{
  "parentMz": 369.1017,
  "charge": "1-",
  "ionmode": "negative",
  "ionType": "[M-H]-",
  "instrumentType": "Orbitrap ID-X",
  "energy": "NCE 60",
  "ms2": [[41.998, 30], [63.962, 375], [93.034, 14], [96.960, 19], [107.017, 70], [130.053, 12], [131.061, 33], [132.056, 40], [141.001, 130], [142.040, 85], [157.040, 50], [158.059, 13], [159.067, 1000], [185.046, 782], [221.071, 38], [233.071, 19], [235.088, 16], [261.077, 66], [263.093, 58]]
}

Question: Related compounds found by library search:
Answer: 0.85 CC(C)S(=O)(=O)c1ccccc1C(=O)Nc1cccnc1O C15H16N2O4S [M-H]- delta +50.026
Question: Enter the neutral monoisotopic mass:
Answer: 370.1100
Question: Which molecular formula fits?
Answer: C18H18N4O3S
Question: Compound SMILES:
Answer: CC(C)S(=O)(=O)c1ccccc1C(=O)Nc1cccc(-c2ncn[nH]2)c1
